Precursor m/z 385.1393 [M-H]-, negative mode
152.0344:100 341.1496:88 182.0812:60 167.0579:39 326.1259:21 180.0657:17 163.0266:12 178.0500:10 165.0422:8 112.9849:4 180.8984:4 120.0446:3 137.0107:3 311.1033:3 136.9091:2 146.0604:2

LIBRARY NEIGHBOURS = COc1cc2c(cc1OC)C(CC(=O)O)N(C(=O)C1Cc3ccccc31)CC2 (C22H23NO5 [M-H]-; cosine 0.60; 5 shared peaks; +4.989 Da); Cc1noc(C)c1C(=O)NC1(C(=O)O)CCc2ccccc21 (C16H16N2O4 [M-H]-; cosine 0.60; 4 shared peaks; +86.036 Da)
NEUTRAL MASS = 386.1478
CANDIDATE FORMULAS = C23H27ClOS (-1.4 ppm), C11H21F3N8O2S (+1.4 ppm), C18H27ClF4S (+2.0 ppm), C20H22N2O6 (-3.1 ppm), C15H25ClF6O2 (+4.8 ppm); 58 CHNOPSFCl formulas within 5 ppm
FORMULA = C20H22N2O6
PRECURSOR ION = C20H21N2O6-
FRAGMENTS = 341.1496 C19H21N2O4-, 182.0812 C9H12NO3-, 167.0579 C8H9NO3-
NEUTRAL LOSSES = CO2 (carbon dioxide) to 341.1496
SMILES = COc1cc(N2CC(CNC(=O)c3ccccc3)OC2=O)cc(OC)c1OC
INSTRUMENT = Orbitrap ID-X
COLLISION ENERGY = stepped or merged NCE 15/20/60
